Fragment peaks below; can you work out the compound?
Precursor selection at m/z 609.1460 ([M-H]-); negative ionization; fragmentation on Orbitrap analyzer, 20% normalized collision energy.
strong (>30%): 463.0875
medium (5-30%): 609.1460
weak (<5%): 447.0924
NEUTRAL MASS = 610.1534
PRECURSOR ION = C27H29O16-
FRAGMENTS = 463.0875 C21H19O12-; 447.0924 C21H19O11-
NEUTRAL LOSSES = C6H10O4 (an anhydro-deoxyhexose) to 463.0875; C6H10O5 (an anhydrohexose) to 447.0924
FORMULA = C27H30O16
RDBE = 13
CLASS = Flavonoids
NP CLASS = Shikimates and Phenylpropanoids > Flavonoids > Flavonols
GROUPS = phenol, alcohol, glycoside, benzene ring
SMILES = O1C(C)C(O)C(O)C(O)C1Oc1cc(O)c2c(=O)c(OC3OC(CO)C(O)C(O)C3O)c(-c3ccc(O)cc3)oc2c1O
NAME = Sinocrassoside C1
MAIN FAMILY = Crassulaceae
